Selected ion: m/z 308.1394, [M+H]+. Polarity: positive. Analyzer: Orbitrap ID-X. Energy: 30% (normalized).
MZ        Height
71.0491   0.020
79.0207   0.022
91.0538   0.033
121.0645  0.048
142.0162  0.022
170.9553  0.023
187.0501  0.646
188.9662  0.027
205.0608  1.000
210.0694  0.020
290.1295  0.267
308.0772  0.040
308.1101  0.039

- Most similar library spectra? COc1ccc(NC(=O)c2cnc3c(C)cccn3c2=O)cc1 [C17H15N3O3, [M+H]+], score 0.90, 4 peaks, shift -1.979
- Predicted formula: C18H17N3O2
- Does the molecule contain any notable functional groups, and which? amide; benzene ring; pyridine
- Compound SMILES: Cc1ccc2c(=O)c(C(=O)Nc3ccc(C)c(C)c3)c[nH]c2n1
